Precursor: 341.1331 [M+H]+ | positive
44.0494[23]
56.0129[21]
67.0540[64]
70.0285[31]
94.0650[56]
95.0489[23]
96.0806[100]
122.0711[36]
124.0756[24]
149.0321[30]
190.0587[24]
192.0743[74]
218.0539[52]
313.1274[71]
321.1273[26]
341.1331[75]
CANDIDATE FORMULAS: C14H15F3N6O (-0.4 ppm), C17H25O3PS (-1.1 ppm), C9H21FN8OS2 (-1.6 ppm); 34 CHNOPSFCl formulas within 5 ppm
FORMULA: C14H15F3N6O
FRAGMENTS: 192.0743 C7H9F3N3+; 96.0806 C6H10N+; 67.0540 C5H7+
SMILES: O=C(C1CCc2n[nH]nc2C1)N1CCn2c(cnc2C(F)(F)F)C1
INSTRUMENT: Orbitrap ID-X
COLLISION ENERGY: merged NCE 20/30/60
